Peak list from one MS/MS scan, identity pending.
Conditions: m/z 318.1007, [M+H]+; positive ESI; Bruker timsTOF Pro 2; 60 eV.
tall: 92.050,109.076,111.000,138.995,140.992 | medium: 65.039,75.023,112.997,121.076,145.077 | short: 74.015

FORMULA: C16H16ClN3O2
SMILES: Cc1ccc(NC(=O)CCNC(=O)c2ccccc2Cl)nc1
